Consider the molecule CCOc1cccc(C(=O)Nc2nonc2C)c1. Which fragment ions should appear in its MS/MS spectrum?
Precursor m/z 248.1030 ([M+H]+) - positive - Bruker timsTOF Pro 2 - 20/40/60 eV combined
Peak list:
65.039   2 <C5H5+>
77.039   12 <C6H5+>
91.055   8 <C7H7+>
93.034   7 <C6H5O+>
121.029   7 <C7H5O2+>
121.065   20 <C8H9O+>
149.060   100 <C9H9O2+>
248.103   3 <C12H14N3O3+>
Collision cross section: 155.7
